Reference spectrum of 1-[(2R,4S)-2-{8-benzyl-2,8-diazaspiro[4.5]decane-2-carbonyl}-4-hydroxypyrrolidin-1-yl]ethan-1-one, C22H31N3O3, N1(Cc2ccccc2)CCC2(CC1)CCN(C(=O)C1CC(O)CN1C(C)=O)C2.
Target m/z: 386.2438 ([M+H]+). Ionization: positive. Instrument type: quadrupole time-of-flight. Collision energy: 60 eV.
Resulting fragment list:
strong (>30%): 86.0603 [C4H8NO+] 91.0545 [C7H7+]
medium (5-30%): 68.0498 [C4H6N+]
weak (<5%): 65.0388 [C5H5+] 128.0710 [C6H10NO2+] 231.1857 [C15H23N2+]
CCS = 199.4
